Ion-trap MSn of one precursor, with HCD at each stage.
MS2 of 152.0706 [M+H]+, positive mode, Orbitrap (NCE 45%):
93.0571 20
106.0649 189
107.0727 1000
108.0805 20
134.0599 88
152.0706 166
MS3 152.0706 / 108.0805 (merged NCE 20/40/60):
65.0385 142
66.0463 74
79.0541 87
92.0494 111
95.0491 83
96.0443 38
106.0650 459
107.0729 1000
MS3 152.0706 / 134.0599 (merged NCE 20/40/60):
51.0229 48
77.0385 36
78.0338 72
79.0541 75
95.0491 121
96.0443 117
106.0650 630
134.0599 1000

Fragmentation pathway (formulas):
C8H10NO2+, minus CO2 gives C7H10N+
C8H10NO2+, minus H2O gives C8H8NO+
Q: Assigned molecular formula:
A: C8H9NO2
Q: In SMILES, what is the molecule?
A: Cc1ncccc1CC(=O)O
Q: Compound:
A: 2-(2-methylpyridin-3-yl)acetic acid
